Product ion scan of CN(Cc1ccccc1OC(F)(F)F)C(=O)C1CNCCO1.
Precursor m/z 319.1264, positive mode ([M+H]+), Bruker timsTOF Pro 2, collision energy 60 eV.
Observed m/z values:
peak 83.0294 / 0.25 | peak 86.0603 / 0.12 C4H8NO+ | peak 89.0390 / 0.02 C7H5+ | peak 109.0455 / 1.00 | peak 175.0373 / 0.03 C8H6F3O+
CCS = 164.2
